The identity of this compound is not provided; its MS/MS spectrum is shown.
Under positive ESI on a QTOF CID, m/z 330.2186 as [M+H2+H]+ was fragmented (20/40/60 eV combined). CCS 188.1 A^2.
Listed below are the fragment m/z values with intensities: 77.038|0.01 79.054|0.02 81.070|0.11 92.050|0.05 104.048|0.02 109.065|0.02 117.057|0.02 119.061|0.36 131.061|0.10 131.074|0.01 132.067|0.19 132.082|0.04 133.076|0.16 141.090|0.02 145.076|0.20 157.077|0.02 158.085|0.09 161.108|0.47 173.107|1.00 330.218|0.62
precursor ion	C19H28N3O2+
formula	C19H25N3O2
rdbe	9
groups	ester, methoxy, secondary amine, benzene ring, imidazole
smiles	COC(=O)C1CCC(NCc2nc3ccccc3n2C2CC2)CC1
